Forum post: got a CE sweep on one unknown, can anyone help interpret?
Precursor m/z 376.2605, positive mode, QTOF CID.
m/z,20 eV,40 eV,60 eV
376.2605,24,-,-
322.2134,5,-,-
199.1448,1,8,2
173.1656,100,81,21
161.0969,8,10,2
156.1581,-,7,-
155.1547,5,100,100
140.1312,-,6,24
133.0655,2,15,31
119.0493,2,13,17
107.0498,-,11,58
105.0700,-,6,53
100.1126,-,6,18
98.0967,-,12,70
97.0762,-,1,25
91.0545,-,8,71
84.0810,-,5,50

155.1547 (C9H19N2+) becomes the base peak at high energy, while 173.1656 (C9H21N2O+) holds that role at low energy.
Q: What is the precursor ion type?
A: [M+H]+
Q: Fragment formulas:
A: 173.1656 C9H21N2O+; 161.0969 C11H13O+; 155.1547 C9H19N2+; 140.1312 C8H16N2+; 133.0655 C9H9O+; 119.0493 C8H7O+; 107.0498 C7H7O+; 105.0700 C8H9+
Q: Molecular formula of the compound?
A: C21H33N3O3
Q: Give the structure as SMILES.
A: CC1CN(C(=O)NCc2ccccc2OCC2CC2)CCN1CC(C)(C)O
